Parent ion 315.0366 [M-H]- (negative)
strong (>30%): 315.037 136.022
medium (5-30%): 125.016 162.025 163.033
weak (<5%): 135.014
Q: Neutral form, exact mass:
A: 316.0437
Q: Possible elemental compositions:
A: C16H13ClN2OS (+0.5 ppm), C8H8F4N4O5 (+2.5 ppm), C13H14ClFN2O2S (-3.1 ppm), C10H17FO6S2 (-3.7 ppm); 38 CHNOPSFCl formulas within 5 ppm
Q: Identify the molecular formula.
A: C16H13ClN2OS
Q: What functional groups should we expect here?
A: amide, nitrile, benzene ring, thiophene, aryl chloride
Q: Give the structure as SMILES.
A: N#Cc1c(NC(=O)Cc2ccc(Cl)cc2)sc2c1CCC2
Q: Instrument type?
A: Orbitrap ID-X
Q: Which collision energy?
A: merged NCE 20/45/60
